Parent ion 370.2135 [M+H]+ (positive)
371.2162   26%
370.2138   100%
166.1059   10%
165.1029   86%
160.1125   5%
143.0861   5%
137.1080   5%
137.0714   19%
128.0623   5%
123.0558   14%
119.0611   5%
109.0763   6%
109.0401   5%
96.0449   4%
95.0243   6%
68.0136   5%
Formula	C21H27N3O3
Smiles	C1CN(C(=O)c2cn(CC)nc2C(C)C)CCC1(C(=O)O)c1ccccc1
Instrument	Bruker timsTOF Pro 2
Collision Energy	stepped 20/40/60 eV
Ccs	196.4
